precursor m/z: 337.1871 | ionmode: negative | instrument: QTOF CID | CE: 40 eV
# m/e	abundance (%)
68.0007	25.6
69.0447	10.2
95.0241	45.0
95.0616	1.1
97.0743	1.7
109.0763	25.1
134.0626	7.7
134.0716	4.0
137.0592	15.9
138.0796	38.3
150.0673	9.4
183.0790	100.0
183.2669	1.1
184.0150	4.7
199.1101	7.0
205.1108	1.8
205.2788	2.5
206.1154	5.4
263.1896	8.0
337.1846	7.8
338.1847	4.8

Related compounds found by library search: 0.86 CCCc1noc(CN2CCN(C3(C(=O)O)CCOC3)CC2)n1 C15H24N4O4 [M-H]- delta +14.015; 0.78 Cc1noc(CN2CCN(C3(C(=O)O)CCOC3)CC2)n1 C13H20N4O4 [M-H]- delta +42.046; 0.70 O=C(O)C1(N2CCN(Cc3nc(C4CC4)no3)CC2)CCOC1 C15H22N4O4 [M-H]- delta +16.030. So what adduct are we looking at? [M-H]-. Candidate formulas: C17H27FN4S (+1.0 ppm), C16H26N4O4 (-3.0 ppm), C14H25F3N4O2 (+4.2 ppm), C19H30O3S (+8.3 ppm); 27 CHNOPSFCl formulas within 10 ppm. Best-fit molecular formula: C16H26N4O4. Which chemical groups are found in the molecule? carboxylic acid, tertiary amine, piperazine. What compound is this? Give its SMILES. CC(C)Cc1noc(CN2CCN(C3(C(=O)O)CCOC3)CC2)n1.
